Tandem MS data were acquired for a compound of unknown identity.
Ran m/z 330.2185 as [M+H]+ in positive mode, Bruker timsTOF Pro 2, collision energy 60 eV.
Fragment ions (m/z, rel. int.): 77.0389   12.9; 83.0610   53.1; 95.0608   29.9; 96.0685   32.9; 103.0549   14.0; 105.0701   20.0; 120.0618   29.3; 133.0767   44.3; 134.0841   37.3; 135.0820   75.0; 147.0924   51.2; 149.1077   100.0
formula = C19H27N3O2
smiles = COc1cc(CNC(c2nccn2C)C2CCOCC2)ccc1C
